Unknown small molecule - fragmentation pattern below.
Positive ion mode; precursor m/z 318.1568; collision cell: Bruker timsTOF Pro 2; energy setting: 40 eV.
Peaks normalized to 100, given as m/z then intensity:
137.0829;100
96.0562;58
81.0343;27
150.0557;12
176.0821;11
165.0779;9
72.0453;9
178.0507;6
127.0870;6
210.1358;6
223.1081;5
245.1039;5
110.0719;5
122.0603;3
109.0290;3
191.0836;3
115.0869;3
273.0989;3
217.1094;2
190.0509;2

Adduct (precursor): [M+H]+. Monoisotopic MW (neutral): 317.1488. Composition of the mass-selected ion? C15H20N5O3+. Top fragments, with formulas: 137.0829 C6H9N4+, 96.0562 C4H6N3+, 81.0343 C5H5O+. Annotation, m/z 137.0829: C6H9N4+. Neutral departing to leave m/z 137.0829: C9H11NO3. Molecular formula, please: C15H19N5O3. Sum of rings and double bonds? 9. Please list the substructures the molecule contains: amide; furan. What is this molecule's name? 7-[2-(furan-3-yl)acetyl]-N,N,3-trimethyl-5H,6H,7H,8H-[1,2,4]triazolo[4,3-a]pyrazine-6-carboxamide. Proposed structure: Cc1nnc2n1CC(C(=O)N(C)C)N(C(=O)Cc1ccoc1)C2.
